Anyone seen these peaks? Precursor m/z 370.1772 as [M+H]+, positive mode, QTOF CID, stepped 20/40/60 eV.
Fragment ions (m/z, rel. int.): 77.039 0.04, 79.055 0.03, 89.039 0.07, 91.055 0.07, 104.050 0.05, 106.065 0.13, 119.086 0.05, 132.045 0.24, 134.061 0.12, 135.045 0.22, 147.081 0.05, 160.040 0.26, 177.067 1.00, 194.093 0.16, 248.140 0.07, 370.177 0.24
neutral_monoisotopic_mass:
369.1689
Ion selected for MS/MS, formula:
C20H24N3O4+
Base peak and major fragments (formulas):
177.067 C9H9N2O2+, 160.040 C9H6NO2+, 132.045 C8H6NO+
Which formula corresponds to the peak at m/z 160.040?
C9H6NO2+
Mass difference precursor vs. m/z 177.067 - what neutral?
C11H15NO2
Which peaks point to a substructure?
91.055 = benzyl/tropylium
Empirical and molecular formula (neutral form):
C20H23N3O4
Total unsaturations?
11
Functional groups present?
amide; urea; benzene ring
Assigned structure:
CC(C)(CNC(=O)c1ccc(CNC(N)=O)cc1)c1ccc2c(c1)OCO2
